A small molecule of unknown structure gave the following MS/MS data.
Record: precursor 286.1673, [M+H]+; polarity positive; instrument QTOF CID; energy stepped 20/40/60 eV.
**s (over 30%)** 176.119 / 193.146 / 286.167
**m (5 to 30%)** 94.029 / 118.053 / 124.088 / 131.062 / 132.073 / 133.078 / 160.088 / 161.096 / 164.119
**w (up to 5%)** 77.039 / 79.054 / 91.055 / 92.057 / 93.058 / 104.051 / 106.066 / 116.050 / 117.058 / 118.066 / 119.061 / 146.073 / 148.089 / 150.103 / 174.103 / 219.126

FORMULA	C15H19N5O
SMILES	CN(C)c1ccc(C2CCCN2C(=O)c2cc[nH]c2)nn1
